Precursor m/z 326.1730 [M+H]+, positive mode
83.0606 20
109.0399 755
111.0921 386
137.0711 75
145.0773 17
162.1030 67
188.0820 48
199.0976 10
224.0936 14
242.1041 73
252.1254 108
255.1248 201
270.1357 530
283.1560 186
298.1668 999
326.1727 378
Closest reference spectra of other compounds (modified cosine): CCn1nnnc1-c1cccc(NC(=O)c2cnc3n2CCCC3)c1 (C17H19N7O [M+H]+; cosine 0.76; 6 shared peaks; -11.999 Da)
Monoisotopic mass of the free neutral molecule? 325.1651
Write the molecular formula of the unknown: C16H19N7O
What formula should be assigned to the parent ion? C16H20N7O+
Major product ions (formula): 137.0711 C7H9N2O+, 111.0921 C6H11N2+, 109.0399 C5H5N2O+
IHD? 11
Annotation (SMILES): CCn1nc(C)cc1C(=O)Nc1cccc(-c2nnnn2CC)c1
Substance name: 1-ethyl-N-[3-(1-ethyl-1H-1,2,3,4-tetrazol-5-yl)phenyl]-3-methyl-1H-pyrazole-5-carboxamide
MS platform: Bruker timsTOF Pro 2
Which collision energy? 20 eV
CCS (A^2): 177.9
